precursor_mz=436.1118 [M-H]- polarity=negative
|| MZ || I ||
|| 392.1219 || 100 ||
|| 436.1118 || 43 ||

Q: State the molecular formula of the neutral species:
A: C22H22ClF2NO4
Q: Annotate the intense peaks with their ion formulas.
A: 392.1219 C21H21ClF2NO2-
Q: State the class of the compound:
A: Benzenoids > Benzene and substituted derivatives > Anilides
Q: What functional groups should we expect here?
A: carboxylic acid, amide, phenol, benzene ring, aryl fluoride, aryl chloride
Q: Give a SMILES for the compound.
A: CC1(C)CCC(C)(C)c2c1cc(C(=O)Nc1cc(F)c(C(=O)O)c(F)c1)c(O)c2Cl
Q: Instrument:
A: Orbitrap ID-X
Q: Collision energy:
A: NCE 20
